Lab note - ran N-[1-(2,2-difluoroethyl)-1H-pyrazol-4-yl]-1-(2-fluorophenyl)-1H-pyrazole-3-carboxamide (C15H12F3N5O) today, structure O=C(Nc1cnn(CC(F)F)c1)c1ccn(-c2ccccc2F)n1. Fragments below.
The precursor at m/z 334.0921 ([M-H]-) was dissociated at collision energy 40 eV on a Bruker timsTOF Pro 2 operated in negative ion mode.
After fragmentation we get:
110.0413 113
141.0455 999
161.0523 204
